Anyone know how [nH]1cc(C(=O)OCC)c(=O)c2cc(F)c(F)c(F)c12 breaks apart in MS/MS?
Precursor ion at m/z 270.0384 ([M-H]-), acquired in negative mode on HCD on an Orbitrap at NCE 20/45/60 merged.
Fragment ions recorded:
HIGH (>30%)	198.016; 270.037
MID (5-30%)	65.998; 242.006
LOW (<5%)	156.006; 167.018; 169.014; 196.001
